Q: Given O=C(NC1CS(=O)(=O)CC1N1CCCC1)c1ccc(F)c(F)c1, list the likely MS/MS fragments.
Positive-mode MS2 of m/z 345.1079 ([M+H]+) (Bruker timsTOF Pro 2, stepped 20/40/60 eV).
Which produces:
345.1086 <100> <C15H19F2N2O3S+>, 276.0316 <4>, 274.0348 <51> <C11H10F2NO3S+>, 166.0463 <2> <C9H6F2N+>, 141.0151 <82> <C7H3F2O+>, 140.0311 <34> <C7H4F2N+>, 135.0112 <2>, 124.1128 <5> <C8H14N+>, 113.0201 <31> <C6H3F2+>, 98.0967 <3> <C6H12N+>, 72.0811 <16> <C4H10N+>
